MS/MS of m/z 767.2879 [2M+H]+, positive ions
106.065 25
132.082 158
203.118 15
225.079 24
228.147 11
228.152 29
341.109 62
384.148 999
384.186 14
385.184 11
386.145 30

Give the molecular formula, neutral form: C21H22ClN3O2
Q: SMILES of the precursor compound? O=C1Nc2ccccc2CCC1N1CCN(C(=O)c2cccc(Cl)c2)CC1
MS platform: Bruker timsTOF Pro 2
Collision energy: 20/40/60 eV combined
Collision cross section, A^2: 282.0
